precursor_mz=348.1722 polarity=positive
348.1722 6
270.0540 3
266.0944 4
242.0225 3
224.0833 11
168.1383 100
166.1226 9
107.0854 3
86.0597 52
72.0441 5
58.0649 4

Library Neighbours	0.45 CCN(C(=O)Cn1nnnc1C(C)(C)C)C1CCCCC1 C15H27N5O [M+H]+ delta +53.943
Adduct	[M+H-H2O]+
Candidate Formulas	C18H24FN3O4 (+1.1 ppm), C15H25F2N3O5 (-2.0 ppm), C13H25ClFN7O2 (+3.4 ppm); 29 CHNOPSFCl formulas within 5 ppm
Formula	C18H24FN3O4
Precursor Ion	C18H23FN3O3+
Fragments	224.0833 C10H11FN3O2+; 168.1383 C10H18NO+; 86.0597 C4H8NO+
Smiles	NC(=O)c1cc(NC(=O)N2CCOCC2C2CCCCC2O)ccc1F
Instrument	Orbitrap ID-X
Collision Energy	30% (normalized)
